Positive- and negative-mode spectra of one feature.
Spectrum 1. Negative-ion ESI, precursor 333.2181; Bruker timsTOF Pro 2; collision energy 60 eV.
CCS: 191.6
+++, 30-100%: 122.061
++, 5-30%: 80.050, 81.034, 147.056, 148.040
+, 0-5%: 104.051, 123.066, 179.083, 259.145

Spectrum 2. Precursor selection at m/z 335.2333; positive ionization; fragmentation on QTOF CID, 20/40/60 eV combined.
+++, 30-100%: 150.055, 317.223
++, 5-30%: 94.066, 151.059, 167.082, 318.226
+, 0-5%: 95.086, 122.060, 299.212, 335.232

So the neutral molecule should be 334.2254 from 333.2181 as [M-H]-, 334.2260 from 335.2333 as [M+H]+.
MolecularFormula: C19H30N2O3. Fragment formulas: from the [M-H]- precursor, 148.040 C8H6NO2-, 147.056 C8H7N2O-, 122.061 C7H8NO-, 81.034 C5H5O-, 80.050 C5H6N-. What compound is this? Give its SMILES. N(CC1(O)CCC(C(C)(C)C)CC1)C(=O)c1c(C)cc(C)[nH]c1=O. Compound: N-[(4-tert-butyl-1-hydroxycyclohexyl)methyl]-4,6-dimethyl-2-oxo-1,2-dihydropyridine-3-carboxamide.
